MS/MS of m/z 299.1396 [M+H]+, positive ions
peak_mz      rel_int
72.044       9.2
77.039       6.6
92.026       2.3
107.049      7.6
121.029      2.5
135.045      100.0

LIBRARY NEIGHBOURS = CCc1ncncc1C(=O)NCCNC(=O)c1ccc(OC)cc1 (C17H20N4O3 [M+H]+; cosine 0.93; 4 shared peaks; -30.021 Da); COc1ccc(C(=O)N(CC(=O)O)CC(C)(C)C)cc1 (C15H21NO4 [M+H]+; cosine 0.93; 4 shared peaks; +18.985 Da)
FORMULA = C17H18N2O3
PRECURSOR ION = C17H19N2O3+
FRAGMENTS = 135.045 C8H7O2+; 107.049 C7H7O+; 77.039 C6H5+; 72.044 C3H6NO+
DIAGNOSTIC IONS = 135.045 = methylenedioxybenzyl or methoxybenzoyl, 77.039 = phenyl
SMILES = c1(C(=O)N(C)C)ccc(NC(=O)c2ccc(OC)cc2)cc1
NAME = N-[4-(dimethylcarbamoyl)phenyl]-4-methoxybenzamide
INSTRUMENT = Bruker timsTOF Pro 2
COLLISION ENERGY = 40 eV
CCS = 177.8
